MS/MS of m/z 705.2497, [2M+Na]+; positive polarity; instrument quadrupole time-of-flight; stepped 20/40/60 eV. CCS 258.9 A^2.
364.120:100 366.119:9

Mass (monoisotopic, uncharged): 341.1297. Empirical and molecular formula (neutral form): C16H23NO5S. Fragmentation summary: 364.120 C16H23NNaO5S+.
